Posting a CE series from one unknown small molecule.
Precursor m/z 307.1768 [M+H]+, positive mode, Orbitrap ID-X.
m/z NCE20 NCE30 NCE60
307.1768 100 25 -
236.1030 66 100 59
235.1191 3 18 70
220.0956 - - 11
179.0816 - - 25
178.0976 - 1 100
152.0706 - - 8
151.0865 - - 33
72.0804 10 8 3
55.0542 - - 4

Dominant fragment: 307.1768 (C15H23N4O3+) at low energy, 178.0976 (C9H12N3O+) at high energy.
{"fragments": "235.1191 C11H15N4O2+, 178.0976 C9H12N3O+", "formula": "C15H22N4O3", "smiles": "CCc1cnc2c(c1NC(CC)CO)c(=O)n(C)c(=O)n2C"}
